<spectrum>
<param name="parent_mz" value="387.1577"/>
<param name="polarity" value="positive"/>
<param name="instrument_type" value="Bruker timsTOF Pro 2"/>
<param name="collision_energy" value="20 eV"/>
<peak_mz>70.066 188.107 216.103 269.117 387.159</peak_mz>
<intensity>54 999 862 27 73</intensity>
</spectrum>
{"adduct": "[M+H]+", "formula": "C20H23ClN4O2", "precursor_ion": "C20H24ClN4O2+", "fragments": "216.103 C13H14NO2+, 188.107 C12H14NO+, 70.066 C4H8N+", "smiles": "O=C(C1CCCN1C(=O)Cc1ccccc1)N1CCC(n2cc(Cl)cn2)C1"}
